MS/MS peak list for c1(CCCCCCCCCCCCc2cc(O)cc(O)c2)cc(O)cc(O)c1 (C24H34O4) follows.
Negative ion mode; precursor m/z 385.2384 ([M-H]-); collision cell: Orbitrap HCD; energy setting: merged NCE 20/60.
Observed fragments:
41.003 ... 0.09; 81.034 ... 0.06; 122.037 ... 0.09; 135.045 ... 0.05; 273.185 ... 0.03; 273.221 ... 0.02; 299.236 ... 0.03; 315.231 ... 0.15; 325.215 ... 0.02; 343.226 ... 0.02; 385.236 ... 1.00
